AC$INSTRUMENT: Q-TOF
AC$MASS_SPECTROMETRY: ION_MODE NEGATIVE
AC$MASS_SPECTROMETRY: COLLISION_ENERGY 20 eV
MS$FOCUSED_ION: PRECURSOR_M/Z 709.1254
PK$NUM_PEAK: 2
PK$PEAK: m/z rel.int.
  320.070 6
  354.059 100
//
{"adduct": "[2M-H]-", "formula": "C14H17N3O4S2", "precursor_ion": "C28H33N6O8S4-"}
